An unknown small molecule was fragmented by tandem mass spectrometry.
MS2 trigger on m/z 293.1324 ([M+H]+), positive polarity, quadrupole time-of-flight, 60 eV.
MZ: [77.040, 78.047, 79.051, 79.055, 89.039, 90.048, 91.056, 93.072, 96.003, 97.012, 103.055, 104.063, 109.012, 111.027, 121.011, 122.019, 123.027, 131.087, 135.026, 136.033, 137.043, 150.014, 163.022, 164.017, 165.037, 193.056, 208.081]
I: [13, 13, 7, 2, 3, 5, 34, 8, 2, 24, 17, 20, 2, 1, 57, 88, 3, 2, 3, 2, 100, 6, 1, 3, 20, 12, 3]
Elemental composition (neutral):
C15H20N2O2S
What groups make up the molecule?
amide, lactam, thioether, benzene ring, piperazine
Best-matching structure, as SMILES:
CCC1C(=O)NCCN1C(=O)c1cc(SC)ccc1C
